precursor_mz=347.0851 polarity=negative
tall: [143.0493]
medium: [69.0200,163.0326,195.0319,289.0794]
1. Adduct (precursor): [M-H]-
2. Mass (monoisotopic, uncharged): 348.0932
3. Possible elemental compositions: C17H14F2N2O4 (+0.6 ppm), C10H14F2N8O2S (-1.4 ppm), C20H16N2O2S (-2.5 ppm); 55 CHNOPSFCl formulas within 5 ppm
4. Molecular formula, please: C20H16N2O2S
5. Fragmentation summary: 289.0794 C18H13N2S-; 163.0326 C8H7N2S-; 143.0493 C10H7O-
6. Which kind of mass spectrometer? Orbitrap ID-X
7. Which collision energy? NCE 60%
